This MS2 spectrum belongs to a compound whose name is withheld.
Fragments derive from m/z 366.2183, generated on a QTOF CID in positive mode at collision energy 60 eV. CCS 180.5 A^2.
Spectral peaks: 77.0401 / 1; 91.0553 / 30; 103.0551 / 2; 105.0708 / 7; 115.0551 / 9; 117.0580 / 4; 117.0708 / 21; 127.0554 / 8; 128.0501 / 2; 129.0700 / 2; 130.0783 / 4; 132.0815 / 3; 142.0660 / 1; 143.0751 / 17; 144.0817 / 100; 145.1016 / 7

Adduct [M+H]+ -> M = 366.2183 - 1.0073 = 365.2110 Da
Elemental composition C22H27N3O2 (+1.9 ppm, RDBE 11), picked from 35 formulas within 10 ppm.
Taking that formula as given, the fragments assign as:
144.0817 C10H10N+, loss of C12H18N2O2
143.0751 C10H9N+, loss of C12H19N2O2
117.0708 C9H9+, loss of C13H19N3O2
115.0551 C9H7+, loss of C13H21N3O2
91.0553 C7H7+, loss of C15H21N3O2; benzyl/tropylium
Fragment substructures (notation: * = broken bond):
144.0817 *CCc1c[nH]c2ccccc12
143.0751 *CCc1c[nH]c2ccccc12
117.0708 *C(*)(C)Cc1ccccc1
115.0551 *C(*)(C)Cc1ccccc1
The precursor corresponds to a C22H27N3O2 species with structure c12ccccc1[nH]cc2CCNC(=O)NCC(C)(CO)Cc1ccccc1.
